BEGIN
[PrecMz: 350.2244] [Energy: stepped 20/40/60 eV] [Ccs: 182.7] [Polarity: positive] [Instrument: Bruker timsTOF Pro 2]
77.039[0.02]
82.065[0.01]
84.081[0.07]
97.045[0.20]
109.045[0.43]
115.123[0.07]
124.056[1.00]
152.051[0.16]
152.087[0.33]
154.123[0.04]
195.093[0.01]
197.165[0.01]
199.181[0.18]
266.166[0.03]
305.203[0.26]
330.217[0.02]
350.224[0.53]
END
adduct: [M+H]+
precursor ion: C19H29FN3O2+
formula: C19H28FN3O2
groups: amide, tertiary amine, benzene ring, pyrrolidine, aryl fluoride
name: 2-(4-fluorophenyl)-2-{methyl[(1-pentanoylpyrrolidin-3-yl)methyl]amino}acetamide
smiles: CCCCC(=O)N1CCC(CN(C)C(C(N)=O)c2ccc(F)cc2)C1
